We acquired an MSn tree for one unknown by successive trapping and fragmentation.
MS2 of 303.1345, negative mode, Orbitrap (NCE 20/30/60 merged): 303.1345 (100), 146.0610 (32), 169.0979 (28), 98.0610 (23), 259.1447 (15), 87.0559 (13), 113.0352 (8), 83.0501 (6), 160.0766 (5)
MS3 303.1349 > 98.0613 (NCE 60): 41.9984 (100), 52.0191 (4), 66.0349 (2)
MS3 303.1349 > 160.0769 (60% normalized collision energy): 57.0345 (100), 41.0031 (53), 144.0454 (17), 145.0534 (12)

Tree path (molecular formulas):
C16H19N2O4- -(C11H11NO3)-> C5H8NO-
C16H19N2O4- -(C6H9NO3)-> C10H10NO-
Adduct: [M-H]-
Formula: C16H20N2O4
Smiles: CN(Cc1ccc(C(=O)O)cc1)C(=O)CN1CCCCC1=O
